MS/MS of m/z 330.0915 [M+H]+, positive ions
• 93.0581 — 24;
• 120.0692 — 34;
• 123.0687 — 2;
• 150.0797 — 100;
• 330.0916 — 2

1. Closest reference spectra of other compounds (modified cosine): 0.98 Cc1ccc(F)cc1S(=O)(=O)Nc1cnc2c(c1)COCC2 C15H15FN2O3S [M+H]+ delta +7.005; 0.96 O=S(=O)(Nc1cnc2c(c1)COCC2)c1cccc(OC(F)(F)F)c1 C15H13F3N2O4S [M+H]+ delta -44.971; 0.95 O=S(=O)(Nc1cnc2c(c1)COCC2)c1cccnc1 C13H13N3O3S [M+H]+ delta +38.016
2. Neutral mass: 329.0834
3. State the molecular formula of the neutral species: C16H15N3O3S
4. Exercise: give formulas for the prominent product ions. 150.0797 C8H10N2O+; 120.0692 C7H8N2+; 93.0581 C6H7N+
5. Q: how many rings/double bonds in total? 11
6. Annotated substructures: nitrile, sulfonamide, benzene ring, pyridine
7. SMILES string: Cc1ccc(C#N)cc1S(=O)(=O)Nc1cnc2c(c1)COCC2
8. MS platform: Bruker timsTOF Pro 2
9. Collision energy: 40 eV
10. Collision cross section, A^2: 178.8
